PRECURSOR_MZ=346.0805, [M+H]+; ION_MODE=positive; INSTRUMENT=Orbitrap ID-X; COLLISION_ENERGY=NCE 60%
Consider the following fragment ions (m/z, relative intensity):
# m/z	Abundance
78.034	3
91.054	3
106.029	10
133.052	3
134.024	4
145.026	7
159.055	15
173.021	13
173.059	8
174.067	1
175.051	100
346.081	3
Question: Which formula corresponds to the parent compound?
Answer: C17H10F3N3O2
Question: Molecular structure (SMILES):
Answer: c1ccc(C(F)(F)F)c(-c2nc(-c3ccc4oc(C)nc4c3)no2)c1
Question: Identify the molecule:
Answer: 2-methyl-5-{5-[2-(trifluoromethyl)phenyl]-1,2,4-oxadiazol-3-yl}-1,3-benzoxazole
